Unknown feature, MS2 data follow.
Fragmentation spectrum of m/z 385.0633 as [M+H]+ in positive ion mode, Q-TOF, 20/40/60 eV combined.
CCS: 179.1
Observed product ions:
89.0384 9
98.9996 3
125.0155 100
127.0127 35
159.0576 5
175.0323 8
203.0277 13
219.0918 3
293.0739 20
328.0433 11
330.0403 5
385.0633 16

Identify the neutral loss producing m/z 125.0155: C10H8N6OS
Notable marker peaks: 125.0155 = chlorobenzyl
Give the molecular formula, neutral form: C17H13ClN6OS
Enter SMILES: O=C(CSc1nc2ccccc2c2nnnn12)NCc1ccccc1Cl
